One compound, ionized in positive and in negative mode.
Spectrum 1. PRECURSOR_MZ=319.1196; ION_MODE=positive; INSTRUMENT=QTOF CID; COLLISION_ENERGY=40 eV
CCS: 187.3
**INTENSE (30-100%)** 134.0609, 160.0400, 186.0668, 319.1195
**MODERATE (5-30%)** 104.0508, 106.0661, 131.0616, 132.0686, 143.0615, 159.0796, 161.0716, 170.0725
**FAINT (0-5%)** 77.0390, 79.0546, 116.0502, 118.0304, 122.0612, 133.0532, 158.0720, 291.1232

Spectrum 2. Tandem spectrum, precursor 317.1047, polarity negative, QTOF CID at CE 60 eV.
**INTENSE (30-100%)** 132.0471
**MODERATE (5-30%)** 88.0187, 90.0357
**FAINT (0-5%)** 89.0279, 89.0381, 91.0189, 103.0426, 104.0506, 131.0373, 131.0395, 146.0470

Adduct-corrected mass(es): 318.1123 from 319.1196 as [M+H]+; 318.1120 from 317.1047 as [M-H]-.
formula	C18H14N4O2
fragments	from the [M-H]- precursor, 132.0471 C8H6NO-; 90.0357 C6H4N-; 88.0187 C6H2N-
smiles	Cc1ccc2oc(C(=O)Nc3cccc(-n4ccnc4)c3)cc2n1
